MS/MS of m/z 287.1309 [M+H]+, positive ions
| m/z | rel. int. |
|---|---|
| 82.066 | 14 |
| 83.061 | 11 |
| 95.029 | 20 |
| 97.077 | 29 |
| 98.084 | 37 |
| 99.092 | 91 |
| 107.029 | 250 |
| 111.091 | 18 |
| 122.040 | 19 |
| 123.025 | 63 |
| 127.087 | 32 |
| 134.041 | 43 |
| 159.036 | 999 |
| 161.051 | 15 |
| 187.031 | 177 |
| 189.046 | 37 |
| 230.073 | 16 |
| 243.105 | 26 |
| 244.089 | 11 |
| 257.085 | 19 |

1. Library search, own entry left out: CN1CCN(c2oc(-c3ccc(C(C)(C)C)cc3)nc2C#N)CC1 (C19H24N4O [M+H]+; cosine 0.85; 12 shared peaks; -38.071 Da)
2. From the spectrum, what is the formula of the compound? C15H15FN4O
3. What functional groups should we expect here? tertiary amine, nitrile, benzene ring, piperazine, aryl fluoride
4. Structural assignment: CN1CCN(c2oc(-c3ccc(F)cc3)nc2C#N)CC1
5. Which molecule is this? 2-(4-fluorophenyl)-5-(4-methylpiperazin-1-yl)-1,3-oxazole-4-carbonitrile
6. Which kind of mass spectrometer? Bruker timsTOF Pro 2
7. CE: 40 eV
8. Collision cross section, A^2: 172.1
